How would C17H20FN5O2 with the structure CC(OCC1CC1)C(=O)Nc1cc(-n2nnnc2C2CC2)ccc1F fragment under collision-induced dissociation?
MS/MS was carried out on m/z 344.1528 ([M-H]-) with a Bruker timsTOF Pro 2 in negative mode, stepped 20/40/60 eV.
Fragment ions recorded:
mass <- c(240.0782, 269.0915, 198.0673, 344.1518, 224.0826, 197.0595, 324.1461, 200.0467, 157.0282, 182.0725, 196.0516, 190.0780)
h <- c(100, 61, 31, 21, 13, 8, 6, 5, 5, 3, 2, 2)
ann <- c(NA, "C13H11N5O2-", NA, "C17H19FN5O2-", NA, "C13H9O2-", "C17H18N5O2-", NA, NA, NA, NA, NA)
CCS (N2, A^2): 184.3
